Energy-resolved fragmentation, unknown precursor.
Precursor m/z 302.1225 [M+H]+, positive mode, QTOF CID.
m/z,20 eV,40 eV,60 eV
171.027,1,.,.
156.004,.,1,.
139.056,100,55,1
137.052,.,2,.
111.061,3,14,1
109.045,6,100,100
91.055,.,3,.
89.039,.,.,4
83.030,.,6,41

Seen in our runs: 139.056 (C8H8FO+) tops the low-energy scan, 109.045 (C7H6F+) tops the high-energy scan.
- Which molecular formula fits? C14H20FNO3S
- Any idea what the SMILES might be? CCCNC(=O)C(C)S(=O)Cc1cc(F)ccc1OC
- Structure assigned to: 2-[(5-fluoro-2-methoxyphenyl)methanesulfinyl]-N-propylpropanamide
